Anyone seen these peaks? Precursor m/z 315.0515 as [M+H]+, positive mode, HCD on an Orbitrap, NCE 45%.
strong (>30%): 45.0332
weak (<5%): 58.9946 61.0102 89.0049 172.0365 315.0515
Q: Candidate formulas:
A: C11H13F3O5S (+2.1 ppm), C12H9F3N4OS (-2.2 ppm), C13H15Cl2F3O (-3.1 ppm); 40 CHNOPSFCl formulas within 5 ppm
Q: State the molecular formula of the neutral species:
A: C12H9F3N4OS
Q: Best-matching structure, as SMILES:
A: COCc1nn2c(-c3ccc(C(F)(F)F)cc3)nnc2s1
Q: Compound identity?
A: methyl {3-[4-(trifluoromethyl)phenyl][1,2,4]triazolo[3,4-b][1,3,4]thiadiazol-6-yl}methyl ether
